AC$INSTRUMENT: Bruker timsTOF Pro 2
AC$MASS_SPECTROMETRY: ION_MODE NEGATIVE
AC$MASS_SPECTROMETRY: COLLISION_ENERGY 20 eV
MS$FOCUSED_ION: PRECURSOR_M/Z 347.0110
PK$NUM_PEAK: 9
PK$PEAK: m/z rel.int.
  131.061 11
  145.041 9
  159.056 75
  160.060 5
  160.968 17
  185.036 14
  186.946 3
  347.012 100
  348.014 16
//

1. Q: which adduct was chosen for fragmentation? [M-H]-
2. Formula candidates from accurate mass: C15H10Cl2N4O2 (+0.6 ppm), C11H16ClF2O4PS (+5.5 ppm), C17H6FN4O2P (-8.5 ppm); 142 CHNOPSFCl formulas within 10 ppm
3. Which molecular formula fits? C15H10Cl2N4O2
4. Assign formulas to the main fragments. 185.036 C10H5N2O2-; 160.968 C5H3Cl2N2-; 159.056 C9H7N2O-; 145.041 C8H5N2O-; 131.061 C8H7N2-
5. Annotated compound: N-(4,5-dichloropyridin-2-yl)-2-(2-oxo-1,2-dihydroquinoxalin-1-yl)acetamide
6. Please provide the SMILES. O=C(Cn1c(=O)cnc2ccccc21)Nc1cc(Cl)c(Cl)cn1
